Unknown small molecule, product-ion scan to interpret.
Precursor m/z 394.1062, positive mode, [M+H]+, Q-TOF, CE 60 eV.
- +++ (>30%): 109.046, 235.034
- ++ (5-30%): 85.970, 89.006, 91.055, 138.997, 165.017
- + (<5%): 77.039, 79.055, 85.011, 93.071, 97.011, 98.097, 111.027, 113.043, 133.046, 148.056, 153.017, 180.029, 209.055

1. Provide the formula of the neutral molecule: C18H20FN3O2S2
2. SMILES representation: C1C2CCC(CCN1C(=O)Nc1ncc(Cc3ccc(F)cc3)s1)S2=O
